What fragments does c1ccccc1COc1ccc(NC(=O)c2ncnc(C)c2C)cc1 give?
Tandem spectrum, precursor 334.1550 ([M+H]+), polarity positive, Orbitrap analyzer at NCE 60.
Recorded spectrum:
Dominant, > 30 % | 91.0541
Intermediate, 5–30 % | 66.0337,108.0680,155.0854,184.0632,107.0603,225.0898,153.0698
Minor, ≤ 5 % | 80.0493,156.0681,108.0443,123.0552
